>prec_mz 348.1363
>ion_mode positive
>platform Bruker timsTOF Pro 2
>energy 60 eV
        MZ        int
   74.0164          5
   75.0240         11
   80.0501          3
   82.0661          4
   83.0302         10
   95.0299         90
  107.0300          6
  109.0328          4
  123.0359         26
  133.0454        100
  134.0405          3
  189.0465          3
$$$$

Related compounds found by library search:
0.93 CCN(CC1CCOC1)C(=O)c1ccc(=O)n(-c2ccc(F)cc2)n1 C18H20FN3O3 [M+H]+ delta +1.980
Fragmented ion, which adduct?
[M+H]+
State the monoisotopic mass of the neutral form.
347.1281
Candidate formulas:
C17H18FN3O4 (+2.6 ppm), C10H26N3O6PS (+3.0 ppm), C11H27Cl2N5OS (-6.7 ppm); 74 CHNOPSFCl formulas within 10 ppm
Formula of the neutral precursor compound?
C17H18FN3O4
Top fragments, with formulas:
189.0465 C10H6FN2O+, 95.0299 C6H4F+, 82.0661 C5H8N+
Single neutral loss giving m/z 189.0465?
C7H13NO3
Which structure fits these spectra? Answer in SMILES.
COC1CC(CO)N(C(=O)c2ccc(=O)n(-c3ccccc3F)n2)C1
Annotated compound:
2-(2-fluorophenyl)-6-[(2S,4S)-2-(hydroxymethyl)-4-methoxypyrrolidine-1-carbonyl]-2,3-dihydropyridazin-3-one
